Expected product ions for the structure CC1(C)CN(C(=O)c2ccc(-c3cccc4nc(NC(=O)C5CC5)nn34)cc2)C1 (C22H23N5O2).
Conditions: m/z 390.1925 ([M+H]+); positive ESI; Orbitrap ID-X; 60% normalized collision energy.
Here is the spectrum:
69.0331 / 11 | 69.0695 / 7 | 70.0284 / 7 | 209.0821 / 37 | 210.0900 / 20 | 222.0661 / 10 | 223.0977 / 8 | 237.0770 / 76 | 249.1133 / 5 | 257.0820 / 4 | 259.0978 / 17 | 260.1055 / 17 | 266.1035 / 100 | 277.1084 / 4 | 287.0931 / 22 | 305.1040 / 16 | 316.1194 / 18 | 322.1664 / 79 | 323.1138 / 8 | 372.1818 / 9
